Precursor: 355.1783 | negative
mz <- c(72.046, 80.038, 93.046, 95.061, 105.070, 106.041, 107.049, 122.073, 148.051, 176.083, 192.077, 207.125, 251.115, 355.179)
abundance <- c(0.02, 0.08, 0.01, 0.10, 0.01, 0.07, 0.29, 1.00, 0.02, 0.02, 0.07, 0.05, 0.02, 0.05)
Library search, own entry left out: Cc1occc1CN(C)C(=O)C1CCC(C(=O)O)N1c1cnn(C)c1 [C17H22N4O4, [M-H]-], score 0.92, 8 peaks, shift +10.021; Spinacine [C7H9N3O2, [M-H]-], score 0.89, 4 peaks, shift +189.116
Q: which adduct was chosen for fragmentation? [M-H]-
Determine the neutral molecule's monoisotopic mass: 356.1848
Candidate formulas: C16H33FO3S2 (+0.2 ppm), C19H24N4O3 (+2.1 ppm), C19H24F4N2 (-5.6 ppm); 49 CHNOPSFCl formulas within 10 ppm
Composition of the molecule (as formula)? C19H24N4O3
Structure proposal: Cc1ccccc1CN(C)C(=O)C1CCC(C(=O)O)N1c1cnn(C)c1
MS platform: Bruker timsTOF Pro 2
Collision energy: 40 eV
CCS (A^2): 183.6
